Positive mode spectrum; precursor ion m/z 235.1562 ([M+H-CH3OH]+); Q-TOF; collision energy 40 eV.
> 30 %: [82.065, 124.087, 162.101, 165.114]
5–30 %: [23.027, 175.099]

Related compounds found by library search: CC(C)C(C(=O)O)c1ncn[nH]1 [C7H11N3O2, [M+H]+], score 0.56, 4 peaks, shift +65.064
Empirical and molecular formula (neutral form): C13H22N4O2
Assign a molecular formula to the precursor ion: C12H19N4O+
Functional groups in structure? amide; methoxy; piperidine
SMILES: CCC(OC)C(=O)N1CCC(c2nncn2C)CC1
Common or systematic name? 2-methoxy-1-[4-(4-methyl-4H-1,2,4-triazol-3-yl)piperidin-1-yl]butan-1-one
